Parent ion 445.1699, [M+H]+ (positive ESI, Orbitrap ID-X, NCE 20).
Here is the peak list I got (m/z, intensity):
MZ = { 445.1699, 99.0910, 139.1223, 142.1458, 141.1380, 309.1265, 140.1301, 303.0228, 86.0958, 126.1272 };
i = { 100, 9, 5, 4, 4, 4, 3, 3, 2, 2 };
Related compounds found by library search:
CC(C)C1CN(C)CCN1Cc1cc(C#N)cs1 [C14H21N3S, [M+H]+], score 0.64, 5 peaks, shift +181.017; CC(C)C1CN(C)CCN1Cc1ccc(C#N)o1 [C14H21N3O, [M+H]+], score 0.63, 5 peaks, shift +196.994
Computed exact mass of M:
444.1631
Q: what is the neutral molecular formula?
C22H25FN4O3S
Identify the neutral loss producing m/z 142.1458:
C14H8FN2O3S
Does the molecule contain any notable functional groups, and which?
tertiary amine; sulfonamide; benzene ring; piperazine; aryl fluoride
Report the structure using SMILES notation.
CCCCN1CCN(S(=O)(=O)c2ccccc2-c2nc(-c3ccc(F)cc3)no2)CC1
Known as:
1-BUTYL-4-{2-[3-(4-FLUOROPHENYL)-1,2,4-OXADIAZOL-5-YL]BENZENESULFONYL}PIPERAZINE
